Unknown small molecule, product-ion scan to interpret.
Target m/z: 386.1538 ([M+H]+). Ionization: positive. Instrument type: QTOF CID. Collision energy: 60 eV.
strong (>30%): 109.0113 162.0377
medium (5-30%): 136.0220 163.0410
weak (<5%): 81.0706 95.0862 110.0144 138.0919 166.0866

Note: [M+H]+ assumed; M = 386.1538 - 1.0073 = 385.1465 Da.
Mass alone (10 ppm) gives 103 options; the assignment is C20H23N3O3S, error +1.3 ppm, RDBE 11.
Observed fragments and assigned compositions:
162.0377 C9H8NS+, loss of C11H16N2O3
136.0220 C7H6NS+, loss of C13H18N2O3
95.0862 C7H11+, loss of C13H13N3O3S
Substructure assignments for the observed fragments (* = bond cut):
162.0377 *C(C)c1nc2ccccc2s1
136.0220 *c1nc2ccccc2s1
Record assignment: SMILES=CC(c1nc2ccccc2s1)N(C)C(=O)CN1C(=O)CC2(CCCC2)C1=O; formula=C20H23N3O3S
